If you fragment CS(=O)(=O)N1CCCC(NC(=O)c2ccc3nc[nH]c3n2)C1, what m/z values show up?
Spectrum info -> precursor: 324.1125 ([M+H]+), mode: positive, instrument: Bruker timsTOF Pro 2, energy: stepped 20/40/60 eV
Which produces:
#mass/charge, int %
82.066, 2.3
83.073, 2.8
84.081, 30.1
108.012, 6.7
118.040, 63.9
136.051, 2.4
145.051, 8.3
146.035, 11.2
162.059, 44.4
324.113, 100.0
Collision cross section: 173.6
